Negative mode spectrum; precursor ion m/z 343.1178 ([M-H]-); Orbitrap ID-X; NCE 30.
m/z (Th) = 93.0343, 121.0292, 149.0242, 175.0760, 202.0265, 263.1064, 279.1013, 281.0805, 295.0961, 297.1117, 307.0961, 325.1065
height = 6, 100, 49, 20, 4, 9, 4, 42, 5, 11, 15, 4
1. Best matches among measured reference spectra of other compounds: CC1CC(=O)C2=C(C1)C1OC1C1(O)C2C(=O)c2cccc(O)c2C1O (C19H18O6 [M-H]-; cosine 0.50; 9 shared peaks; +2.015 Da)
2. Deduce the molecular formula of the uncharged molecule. C19H20O6
3. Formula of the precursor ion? C19H19O6-
4. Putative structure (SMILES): CC1CC(=O)C2=C(C1)CC(O)C1(O)C2C(=O)c2cccc(O)c2C1O
5. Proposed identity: Elmycin A
